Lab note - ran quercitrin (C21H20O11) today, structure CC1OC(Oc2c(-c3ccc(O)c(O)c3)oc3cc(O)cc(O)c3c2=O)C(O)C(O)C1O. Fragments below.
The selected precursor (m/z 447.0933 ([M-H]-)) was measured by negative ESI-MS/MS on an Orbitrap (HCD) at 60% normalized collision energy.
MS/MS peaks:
peakList <- data.frame(masses = c(107.014, 109.029, 121.029, 148.016, 151.003, 163.003, 178.998, 211.039, 227.034, 243.029, 245.044, 254.021, 255.029, 271.024, 300.026, 301.034),
  heights = c(79, 62, 69, 36, 301, 104, 85, 42, 114, 202, 63, 38, 597, 1000, 269, 47),
  assignment = c("C6H3O2-", "C6H5O2-", NA, "C8H4O3-", "C7H3O4-", "C8H3O4-", NA, NA, NA, "C13H7O5-", "C13H9O5-", "C14H6O5-", "C14H7O5-", "C14H7O6-", "C15H8O7-", "C15H9O7-"))
